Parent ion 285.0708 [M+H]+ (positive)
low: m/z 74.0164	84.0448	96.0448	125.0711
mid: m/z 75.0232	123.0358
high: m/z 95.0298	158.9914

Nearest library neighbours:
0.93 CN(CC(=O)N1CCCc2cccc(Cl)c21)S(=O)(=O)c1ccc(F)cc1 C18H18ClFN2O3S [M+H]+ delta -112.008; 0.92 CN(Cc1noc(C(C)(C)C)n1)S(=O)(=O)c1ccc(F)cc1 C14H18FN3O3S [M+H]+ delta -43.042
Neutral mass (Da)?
284.0631
MolecularFormula:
C12H13FN2O3S
Rings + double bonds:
7
Notes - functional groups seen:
sulfonamide; benzene ring; aryl fluoride
What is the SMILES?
Cc1cc(CN(C)S(=O)(=O)c2ccc(F)cc2)on1
Instrument:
Bruker timsTOF Pro 2
Collision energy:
40 eV
Collision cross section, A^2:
162.1
